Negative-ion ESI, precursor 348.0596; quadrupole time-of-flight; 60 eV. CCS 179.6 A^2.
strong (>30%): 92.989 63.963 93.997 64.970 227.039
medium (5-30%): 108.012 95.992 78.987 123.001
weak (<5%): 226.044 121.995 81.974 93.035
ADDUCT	[M-H]-
FORMULA	C14H15N5O2S2
SMILES	CNS(=O)(=O)CCNc1nc(-c2ccccn2)nc2sccc12
